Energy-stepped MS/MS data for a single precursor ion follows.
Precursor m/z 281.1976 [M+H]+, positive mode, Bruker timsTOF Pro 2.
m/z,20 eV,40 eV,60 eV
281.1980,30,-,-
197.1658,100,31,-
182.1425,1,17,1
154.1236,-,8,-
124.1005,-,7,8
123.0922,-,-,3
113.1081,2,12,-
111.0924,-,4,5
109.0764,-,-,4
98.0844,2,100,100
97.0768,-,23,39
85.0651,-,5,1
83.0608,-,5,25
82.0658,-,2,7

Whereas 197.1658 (C11H21N2O+) is the most intense fragment under gentle conditions, 98.0844 (C5H10N2+) prevails under harsh ones.
fragments: 197.1658 C11H21N2O+, 182.1425 C10H18N2O+, 113.1081 C6H13N2+, 98.0844 C5H10N2+, 97.0768 C5H9N2+, 83.0608 C4H7N2+
formula: C14H24N4O2
smiles: Cc1noc(C2CN(CC3CCCCO3)CCN2C)n1
